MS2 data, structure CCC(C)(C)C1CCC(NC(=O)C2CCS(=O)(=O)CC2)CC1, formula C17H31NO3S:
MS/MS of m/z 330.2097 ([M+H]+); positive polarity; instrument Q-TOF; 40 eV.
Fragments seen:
178.0546:8[C6H12NO3S+] 163.0240:4 161.0280:82[C6H9O3S+] 135.0289:8 133.0329:100[C5H9O2S+] 97.1020:36[C7H13+] 83.0865:18[C6H11+] 71.0863:13[C5H11+] 69.0703:13[C5H9+] 67.0549:10[C5H7+]
